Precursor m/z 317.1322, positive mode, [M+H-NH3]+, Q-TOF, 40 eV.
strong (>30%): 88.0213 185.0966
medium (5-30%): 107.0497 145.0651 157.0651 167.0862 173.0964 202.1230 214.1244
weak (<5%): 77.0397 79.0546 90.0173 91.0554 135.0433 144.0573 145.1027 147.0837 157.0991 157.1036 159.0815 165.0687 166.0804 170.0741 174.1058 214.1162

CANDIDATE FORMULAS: C25H19N (-0.8 ppm), C17H23N3O2S (+1.1 ppm), C12H24ClN7S (+3.7 ppm), C12H23F4N3OS (+5.0 ppm), C9H24FN5O5S (+9.8 ppm); 46 CHNOPSFCl formulas within 10 ppm
FORMULA: C17H23N3O2S
FRAGMENTS: 185.0966 C13H13O+, 107.0497 C7H7O+, 88.0213 C3H6NS+
NAME: 1'-[(4S)-1,3-thiazolidine-4-carbonyl]-3,4-dihydrospiro[1-benzopyran-2,4'-piperidin]-4-amine
SMILES: c1cccc2c1OC1(CCN(C(=O)C3CSCN3)CC1)CC2N
